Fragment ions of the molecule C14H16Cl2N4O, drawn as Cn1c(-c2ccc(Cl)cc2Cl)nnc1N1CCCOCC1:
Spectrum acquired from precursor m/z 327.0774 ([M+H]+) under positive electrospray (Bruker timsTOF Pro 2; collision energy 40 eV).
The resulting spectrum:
m/z 158.9770  6; 171.9725  8; 185.9881  9; 200.9996  7; 207.0435  5; 225.9939  10; 241.0072  7; 255.0207  63; 267.0212  4; 269.0362  88; 281.0361  7; 283.0527  16; 285.0325  5; 299.0473  17; 327.0786  100.
Collision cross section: 171.7
